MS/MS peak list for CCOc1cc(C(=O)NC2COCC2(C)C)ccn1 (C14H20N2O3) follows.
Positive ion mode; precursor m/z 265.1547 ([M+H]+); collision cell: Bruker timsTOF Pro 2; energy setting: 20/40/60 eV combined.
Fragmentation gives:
- High [above 30% of base peak]: 237.124 / 265.156
- Mid [5-30%]: 94.029 / 95.037 / 109.053 / 121.040 / 122.024 / 139.051 / 163.051 / 164.058
